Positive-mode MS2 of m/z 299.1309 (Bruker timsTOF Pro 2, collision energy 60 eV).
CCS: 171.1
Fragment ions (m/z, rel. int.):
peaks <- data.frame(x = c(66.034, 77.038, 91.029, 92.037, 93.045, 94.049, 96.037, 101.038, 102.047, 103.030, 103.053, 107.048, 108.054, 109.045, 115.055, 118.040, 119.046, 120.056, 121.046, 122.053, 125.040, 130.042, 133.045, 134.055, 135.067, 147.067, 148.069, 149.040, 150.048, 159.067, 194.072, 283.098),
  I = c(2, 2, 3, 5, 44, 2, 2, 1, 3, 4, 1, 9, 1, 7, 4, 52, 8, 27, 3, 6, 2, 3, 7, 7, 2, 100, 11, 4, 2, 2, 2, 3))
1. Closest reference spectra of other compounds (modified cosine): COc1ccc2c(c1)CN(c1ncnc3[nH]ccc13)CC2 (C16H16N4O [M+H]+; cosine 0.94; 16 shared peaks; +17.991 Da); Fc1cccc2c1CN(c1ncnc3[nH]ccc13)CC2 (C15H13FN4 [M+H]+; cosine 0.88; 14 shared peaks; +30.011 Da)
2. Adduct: [M+H]+
3. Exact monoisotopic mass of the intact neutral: 298.1230
4. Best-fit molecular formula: C16H15FN4O
5. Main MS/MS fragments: 283.098 C15H12FN4O+; 149.040 C9H6FO+; 133.045 C9H6F+; 122.053 C8H7F+; 121.046 C8H6F+; 118.040 C6H4N3+; 109.045 C7H6F+; 107.048 C7H7O+
6. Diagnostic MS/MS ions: 109.045 = fluorobenzyl; 107.048 = hydroxybenzyl; 77.038 = phenyl
7. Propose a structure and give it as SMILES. c1c2c(cc(F)c1OC)CN(c1ncnc3[nH]ccc13)CC2
8. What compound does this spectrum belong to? 7-fluoro-6-methoxy-2-{7H-pyrrolo[2,3-d]pyrimidin-4-yl}-1,2,3,4-tetrahydroisoquinoline
